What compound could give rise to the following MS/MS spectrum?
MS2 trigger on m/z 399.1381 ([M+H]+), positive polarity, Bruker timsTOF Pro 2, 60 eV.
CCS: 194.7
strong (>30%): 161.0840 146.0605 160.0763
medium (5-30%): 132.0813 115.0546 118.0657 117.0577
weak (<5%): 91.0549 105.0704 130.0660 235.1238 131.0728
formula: C21H22N2O4S
smiles: CC(=O)N1CCCc2ccc(S(=O)(=O)Nc3ccc4oc(C)c(C)c4c3)cc21
name: 1-acetyl-N-(2,3-dimethyl-1-benzofuran-5-yl)-1,2,3,4-tetrahydroquinoline-7-sulfonamide
